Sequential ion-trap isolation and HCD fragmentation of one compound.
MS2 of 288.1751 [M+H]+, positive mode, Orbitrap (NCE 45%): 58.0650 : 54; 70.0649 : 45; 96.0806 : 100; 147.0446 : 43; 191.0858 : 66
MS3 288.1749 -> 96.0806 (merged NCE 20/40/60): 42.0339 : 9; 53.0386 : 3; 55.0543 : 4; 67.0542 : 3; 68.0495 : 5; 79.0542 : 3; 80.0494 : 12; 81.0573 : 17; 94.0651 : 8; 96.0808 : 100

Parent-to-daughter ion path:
C21H22N+ -(C15H12)-> C6H10N+
Molecular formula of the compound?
C21H21N
To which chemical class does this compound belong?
Benzenoids > Dibenzocycloheptenes
SMILES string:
CN1CCC(=C2c3ccccc3C=Cc3ccccc32)CC1
Identify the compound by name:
Cyproheptadine
